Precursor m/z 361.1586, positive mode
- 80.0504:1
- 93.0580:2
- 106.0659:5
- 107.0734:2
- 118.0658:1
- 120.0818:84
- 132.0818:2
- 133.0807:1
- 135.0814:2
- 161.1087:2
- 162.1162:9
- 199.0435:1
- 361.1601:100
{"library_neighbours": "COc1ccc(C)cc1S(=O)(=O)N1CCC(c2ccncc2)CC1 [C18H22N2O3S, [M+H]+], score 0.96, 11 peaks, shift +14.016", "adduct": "[M+H]+", "neutral_mass": "360.1508", "candidate_formulas": "C19H24N2O3S (+1.6 ppm), C16H20N6O4 (-9.1 ppm), C24H24OS (-9.6 ppm); 87 CHNOPSFCl formulas within 10 ppm", "formula": "C19H24N2O3S", "fragments": "162.1162 C10H14N2+; 120.0818 C8H10N+; 106.0659 C7H8N+", "smiles": "COc1cc(C)c(S(=O)(=O)N2CCC(c3ccncc3)CC2)cc1C", "name": "4-[1-(4-methoxy-2,5-dimethylbenzenesulfonyl)piperidin-4-yl]pyridine", "instrument": "Bruker timsTOF Pro 2", "collision_energy": "stepped 20/40/60 eV", "ccs": "194.3"}
